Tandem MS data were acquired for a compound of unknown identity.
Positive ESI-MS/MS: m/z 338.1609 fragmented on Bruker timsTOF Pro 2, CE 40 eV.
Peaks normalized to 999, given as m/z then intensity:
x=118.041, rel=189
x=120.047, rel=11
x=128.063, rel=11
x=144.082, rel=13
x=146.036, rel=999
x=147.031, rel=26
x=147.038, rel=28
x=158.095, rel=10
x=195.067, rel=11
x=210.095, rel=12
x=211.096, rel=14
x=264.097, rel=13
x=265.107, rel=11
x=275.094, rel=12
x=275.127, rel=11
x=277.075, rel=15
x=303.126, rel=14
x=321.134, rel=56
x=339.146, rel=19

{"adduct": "[M+H]+", "formula": "C18H19N5O2", "name": "N7-(2,5-diethylphenyl)pyrazolo[1,5-a]pyrimidine-3,7-dicarboxamide", "smiles": "CCc1ccc(CC)c(NC(=O)c2ccnc3c(C(N)=O)cnn23)c1"}
